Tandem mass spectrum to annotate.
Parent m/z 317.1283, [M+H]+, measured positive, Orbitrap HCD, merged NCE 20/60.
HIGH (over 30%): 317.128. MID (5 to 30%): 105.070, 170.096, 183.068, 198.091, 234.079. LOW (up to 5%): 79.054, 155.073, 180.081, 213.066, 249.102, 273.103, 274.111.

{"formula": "C20H16N2O2", "smiles": "Cc1ccc(-n2c(-c3ccco3)nc3ccccc3c2=O)c(C)c1"}
